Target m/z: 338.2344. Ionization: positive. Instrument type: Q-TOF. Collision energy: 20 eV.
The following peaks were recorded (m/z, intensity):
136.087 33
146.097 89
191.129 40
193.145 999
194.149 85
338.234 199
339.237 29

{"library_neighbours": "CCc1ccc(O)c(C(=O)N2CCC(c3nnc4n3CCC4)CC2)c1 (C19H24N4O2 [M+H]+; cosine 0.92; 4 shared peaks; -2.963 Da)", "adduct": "[M+H]+", "neutral_mass": "337.2266", "candidate_formulas": "C20H27N5 (+1.4 ppm), C19H32ClN3 (-4.0 ppm), C16H35NO4S (-4.6 ppm); 18 CHNOPSFCl formulas within 10 ppm", "formula": "C20H27N5", "precursor_ion": "C20H28N5+", "smiles": "C1CN(C)CCN1c1ncc(CN2CCCC2c2ccccc2)cn1"}
